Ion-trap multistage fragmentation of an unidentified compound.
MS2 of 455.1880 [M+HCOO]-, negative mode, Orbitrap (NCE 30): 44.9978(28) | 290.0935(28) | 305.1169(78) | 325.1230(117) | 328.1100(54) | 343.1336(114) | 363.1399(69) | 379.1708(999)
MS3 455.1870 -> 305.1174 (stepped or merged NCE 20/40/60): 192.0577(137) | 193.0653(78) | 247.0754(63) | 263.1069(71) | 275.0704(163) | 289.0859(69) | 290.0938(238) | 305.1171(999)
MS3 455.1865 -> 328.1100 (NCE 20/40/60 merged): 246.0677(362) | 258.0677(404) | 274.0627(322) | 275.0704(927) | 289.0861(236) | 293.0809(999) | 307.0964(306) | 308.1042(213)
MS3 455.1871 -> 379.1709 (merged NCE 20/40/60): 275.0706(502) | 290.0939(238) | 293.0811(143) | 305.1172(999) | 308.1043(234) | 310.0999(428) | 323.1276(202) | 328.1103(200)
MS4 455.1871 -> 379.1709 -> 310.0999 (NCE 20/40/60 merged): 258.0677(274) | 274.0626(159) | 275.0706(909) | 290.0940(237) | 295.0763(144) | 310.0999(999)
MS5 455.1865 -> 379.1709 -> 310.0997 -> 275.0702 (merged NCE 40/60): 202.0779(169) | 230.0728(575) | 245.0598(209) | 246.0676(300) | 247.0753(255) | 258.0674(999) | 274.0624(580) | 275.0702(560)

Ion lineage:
C23H29F2O7- -(C2H4O3)-> C21H25F2O4- -(C2H10FO)-> C19H15FO3- -(CH4F)-> C18H11O3-
{"formula": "C22H28F2O5", "smiles": "C12=CC(=O)C=CC1(C)C1(F)C(O)CC3(C)C(CC(C)C3(O)C(=O)CO)C1CC2F"}
